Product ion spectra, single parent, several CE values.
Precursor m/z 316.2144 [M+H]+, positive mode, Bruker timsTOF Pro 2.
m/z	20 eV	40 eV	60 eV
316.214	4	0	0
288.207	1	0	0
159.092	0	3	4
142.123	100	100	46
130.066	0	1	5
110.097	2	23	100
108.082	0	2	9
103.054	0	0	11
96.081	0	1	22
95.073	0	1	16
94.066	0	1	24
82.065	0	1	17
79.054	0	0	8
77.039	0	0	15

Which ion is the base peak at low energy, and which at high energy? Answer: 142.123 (C8H16NO+) and 110.097 (C7H12N+), respectively.
Product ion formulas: 142.123 C8H16NO+; 110.097 C7H12N+; 103.054 C8H7+; 96.081 C6H10N+; 95.073 C6H9N+; 94.066 C6H8N+; 82.065 C5H8N+; 77.039 C6H5+. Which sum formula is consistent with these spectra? C17H25N5O. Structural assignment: COCC1CCCN(Cc2nnnn2-c2c(C)cccc2C)C1.
